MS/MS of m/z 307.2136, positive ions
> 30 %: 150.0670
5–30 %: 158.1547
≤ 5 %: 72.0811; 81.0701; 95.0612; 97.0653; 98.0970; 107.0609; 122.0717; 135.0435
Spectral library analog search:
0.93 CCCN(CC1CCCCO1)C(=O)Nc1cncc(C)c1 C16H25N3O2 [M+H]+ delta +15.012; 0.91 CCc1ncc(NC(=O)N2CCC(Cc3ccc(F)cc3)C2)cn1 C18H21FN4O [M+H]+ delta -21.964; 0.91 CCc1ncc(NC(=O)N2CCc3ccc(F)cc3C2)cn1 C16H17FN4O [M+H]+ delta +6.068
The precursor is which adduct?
[M+H]+
Monoisotopic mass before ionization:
306.2056
Possible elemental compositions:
C13H27FN4O3 (-1.3 ppm), C16H26N4O2 (+2.4 ppm), C16H34OS2 (+4.0 ppm), C11H27ClN8 (+5.2 ppm), C13H30N4O2S (-8.6 ppm); 11 CHNOPSFCl formulas within 10 ppm
Formula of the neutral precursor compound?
C16H26N4O2
Propose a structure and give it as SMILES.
CCCN(CC1CCCCO1)C(=O)Nc1cnc(CC)nc1
Which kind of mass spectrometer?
Bruker timsTOF Pro 2
Energy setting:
40 eV
CCS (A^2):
180.1
